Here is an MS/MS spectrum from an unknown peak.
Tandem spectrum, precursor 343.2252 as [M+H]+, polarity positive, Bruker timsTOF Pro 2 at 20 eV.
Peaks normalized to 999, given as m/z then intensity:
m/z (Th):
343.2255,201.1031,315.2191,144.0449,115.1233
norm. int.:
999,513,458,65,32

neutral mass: 342.2168
formula: C18H26N6O
rdbe: 9
smiles: C1CCN(CCCNC(=O)c2ccc(-n3ccnn3)cc2)CCN1C
